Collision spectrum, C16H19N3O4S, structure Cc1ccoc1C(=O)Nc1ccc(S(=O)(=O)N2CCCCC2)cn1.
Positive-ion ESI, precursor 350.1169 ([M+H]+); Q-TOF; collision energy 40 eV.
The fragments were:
strong (>30%): 109.029 [C6H5O2+]
medium (5-30%): 84.081 [C5H10N+] 148.043 [C5H10NO2S+] 219.077 332.107 [C16H18N3O3S+]
weak (<5%): 78.034 [C5H4N+] 83.050 [C5H7O+] 121.040 [C6H5N2O+] 185.002 [C6H5N2O3S+] 185.072 [C11H9N2O+]
Collision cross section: 185.8
